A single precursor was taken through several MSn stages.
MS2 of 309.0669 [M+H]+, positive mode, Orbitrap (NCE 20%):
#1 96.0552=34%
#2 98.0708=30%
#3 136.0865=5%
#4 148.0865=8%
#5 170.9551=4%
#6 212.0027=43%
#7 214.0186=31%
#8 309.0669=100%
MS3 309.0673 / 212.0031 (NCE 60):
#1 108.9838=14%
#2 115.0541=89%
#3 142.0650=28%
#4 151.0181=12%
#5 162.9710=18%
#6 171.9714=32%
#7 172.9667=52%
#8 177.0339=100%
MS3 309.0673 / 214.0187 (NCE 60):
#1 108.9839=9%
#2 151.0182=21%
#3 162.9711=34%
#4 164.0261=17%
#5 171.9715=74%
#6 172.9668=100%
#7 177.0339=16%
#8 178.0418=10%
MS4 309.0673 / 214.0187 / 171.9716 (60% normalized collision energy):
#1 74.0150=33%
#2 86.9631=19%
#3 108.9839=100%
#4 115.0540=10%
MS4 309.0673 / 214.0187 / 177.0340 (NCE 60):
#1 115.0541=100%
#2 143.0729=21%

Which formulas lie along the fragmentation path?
C14H15Cl2N4+, minus C4H7N3 gives C10H8Cl2N+
C14H15Cl2N4+, minus C4H5N3 gives C10H10Cl2N+, minus C3H6 gives C7H4Cl2N+
C14H15Cl2N4+, minus C4H5N3 gives C10H10Cl2N+, minus ClH2 gives C10H8ClN+
1. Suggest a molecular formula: C14H14Cl2N4
2. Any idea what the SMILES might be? Clc1ccc(N2CCC(Nc3cnccn3)C2)cc1Cl
